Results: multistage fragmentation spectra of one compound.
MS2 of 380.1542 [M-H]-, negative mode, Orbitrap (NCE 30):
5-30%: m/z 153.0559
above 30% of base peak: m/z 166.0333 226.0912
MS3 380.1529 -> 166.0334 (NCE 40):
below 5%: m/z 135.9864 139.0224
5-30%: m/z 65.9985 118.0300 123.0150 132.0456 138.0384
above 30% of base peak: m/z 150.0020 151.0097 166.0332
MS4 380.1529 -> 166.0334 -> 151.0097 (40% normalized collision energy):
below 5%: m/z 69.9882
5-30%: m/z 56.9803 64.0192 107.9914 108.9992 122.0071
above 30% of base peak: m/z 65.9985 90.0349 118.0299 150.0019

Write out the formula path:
C19H26NO5S- -(C11H18O4)-> C8H8NOS- -(CH3)-> C7H5NOS-
Question: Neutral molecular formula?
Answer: C19H27NO5S
Question: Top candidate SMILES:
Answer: CCc1c(C)sc(NC(=O)C2CCCCC2C(=O)O)c1C(=O)OC(C)C
